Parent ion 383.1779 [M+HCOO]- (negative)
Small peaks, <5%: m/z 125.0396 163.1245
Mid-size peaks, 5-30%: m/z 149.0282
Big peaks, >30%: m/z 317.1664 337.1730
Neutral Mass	338.1806
Candidate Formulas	C11H21F3N8O (+1.9 ppm), C18H24F2N2O2 (-2.6 ppm), C16H29F2O3P (-7.5 ppm); 33 CHNOPSFCl formulas within 10 ppm
Formula	C18H24F2N2O2
Fragments	337.1730 C18H23F2N2O2-; 317.1664 C18H22FN2O2-; 149.0282 C8H4FNO-
Smiles	CN1CCC(C2OCCC2C(=O)NCc2ccc(F)cc2F)CC1
Instrument	Bruker timsTOF Pro 2
Collision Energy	20 eV
Ccs	202.7
